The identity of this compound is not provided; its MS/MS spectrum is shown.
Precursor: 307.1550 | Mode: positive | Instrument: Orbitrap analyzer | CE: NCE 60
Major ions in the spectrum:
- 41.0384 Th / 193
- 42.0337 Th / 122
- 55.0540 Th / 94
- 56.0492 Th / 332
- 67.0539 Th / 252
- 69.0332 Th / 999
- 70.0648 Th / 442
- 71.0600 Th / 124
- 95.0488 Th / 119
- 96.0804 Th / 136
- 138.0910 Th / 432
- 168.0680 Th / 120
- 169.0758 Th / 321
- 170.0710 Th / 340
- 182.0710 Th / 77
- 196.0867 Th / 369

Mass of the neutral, [M+H]+ basis: 307.1550 - 1.0073 = 306.1477 Da
Only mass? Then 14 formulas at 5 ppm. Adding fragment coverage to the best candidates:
C8H16F2N10O +0.2 ppm, 100%
C10H22N6O3S +1.0 ppm, 81%
C18H18N4O -1.1 ppm, 100%
C11H15FN10 +3.9 ppm, 65%
C15H19FN4O2 -4.8 ppm, 90%
Fragment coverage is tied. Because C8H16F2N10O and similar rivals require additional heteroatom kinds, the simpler C18H18N4O is chosen (-1.1 ppm; RDBE 12).
Interpreting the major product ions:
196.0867 C12H10N3+, loss of C6H9NO
170.0710 C10H8N3+, loss of C8H11NO
138.0910 C8H12NO+, loss of C10H7N3
70.0648 C4H8N+, loss of C14H11N3O
69.0332 C4H5O+, loss of C14H14N4
Fragment-to-structure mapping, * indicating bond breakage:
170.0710 *N(*)c1c(C#N)cnc2ccccc12
138.0910 *CCN(CC*)C(=O)C1CC1
69.0332 *C(=O)C1CC1
Record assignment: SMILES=N#Cc1cnc2ccccc2c1N1CCN(C(=O)C2CC2)CC1; formula=C18H18N4O
